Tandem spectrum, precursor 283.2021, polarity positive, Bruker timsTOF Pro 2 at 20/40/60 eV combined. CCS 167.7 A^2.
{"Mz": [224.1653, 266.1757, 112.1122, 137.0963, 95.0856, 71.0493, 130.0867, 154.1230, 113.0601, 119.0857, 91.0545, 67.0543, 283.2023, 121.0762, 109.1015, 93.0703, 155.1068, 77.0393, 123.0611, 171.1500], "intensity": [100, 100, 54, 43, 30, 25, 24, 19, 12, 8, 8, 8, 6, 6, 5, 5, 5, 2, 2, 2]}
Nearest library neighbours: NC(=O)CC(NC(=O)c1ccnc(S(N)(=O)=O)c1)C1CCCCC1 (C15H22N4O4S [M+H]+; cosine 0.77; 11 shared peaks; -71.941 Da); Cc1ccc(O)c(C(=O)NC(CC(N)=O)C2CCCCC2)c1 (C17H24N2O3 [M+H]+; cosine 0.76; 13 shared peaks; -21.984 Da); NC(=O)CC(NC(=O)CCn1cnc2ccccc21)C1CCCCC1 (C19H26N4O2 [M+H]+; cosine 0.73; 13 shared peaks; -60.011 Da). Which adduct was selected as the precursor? [M+H]+. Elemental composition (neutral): C15H26N2O3. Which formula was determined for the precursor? C15H27N2O3+. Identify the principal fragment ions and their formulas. 266.1757 C15H24NO3+, 224.1653 C13H22NO2+, 112.1122 C7H14N+. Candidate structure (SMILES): NC(=O)CC(NC(=O)CC1CCCO1)C1CCCCC1.
